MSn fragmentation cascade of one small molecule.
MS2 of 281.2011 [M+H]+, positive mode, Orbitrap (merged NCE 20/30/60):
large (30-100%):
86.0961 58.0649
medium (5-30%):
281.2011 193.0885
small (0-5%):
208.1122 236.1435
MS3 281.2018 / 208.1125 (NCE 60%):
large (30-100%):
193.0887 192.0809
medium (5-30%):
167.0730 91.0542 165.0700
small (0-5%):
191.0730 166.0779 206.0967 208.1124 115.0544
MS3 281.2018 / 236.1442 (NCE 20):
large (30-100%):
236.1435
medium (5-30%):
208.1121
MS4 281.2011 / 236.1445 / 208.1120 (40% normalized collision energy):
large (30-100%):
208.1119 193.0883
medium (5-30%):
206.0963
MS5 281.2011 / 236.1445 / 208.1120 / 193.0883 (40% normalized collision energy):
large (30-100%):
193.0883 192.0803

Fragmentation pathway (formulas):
C19H25N2+, minus C4H11N gives C15H14N+
C19H25N2+, minus C2H7N gives C17H18N+, minus C2H4 gives C15H14N+, minus CH3 gives C14H11N+
1. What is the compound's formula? C19H24N2
2. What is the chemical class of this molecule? Benzazepines / Dibenzazepines
3. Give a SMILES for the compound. CN(C)CCCN1c2ccccc2CCc2ccccc21
4. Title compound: imipramine
